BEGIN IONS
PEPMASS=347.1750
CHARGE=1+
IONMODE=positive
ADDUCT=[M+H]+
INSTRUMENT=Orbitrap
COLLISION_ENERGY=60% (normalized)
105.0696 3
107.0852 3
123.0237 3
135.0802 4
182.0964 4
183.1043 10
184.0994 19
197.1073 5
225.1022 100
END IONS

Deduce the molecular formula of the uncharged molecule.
C22H22N2O2
Common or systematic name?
2-(3,4-dimethylphenoxy)-N-[4-(pyridin-4-ylmethyl)phenyl]acetamide
Annotation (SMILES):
C(Oc1ccc(C)c(C)c1)C(=O)Nc1ccc(Cc2ccncc2)cc1
